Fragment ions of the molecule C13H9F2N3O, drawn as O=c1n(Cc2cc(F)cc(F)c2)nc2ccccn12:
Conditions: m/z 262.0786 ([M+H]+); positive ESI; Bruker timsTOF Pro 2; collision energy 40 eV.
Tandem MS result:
- 135.0435 4
- 127.0359 100
- 107.0299 4
- 101.0205 6
- 79.0425 8
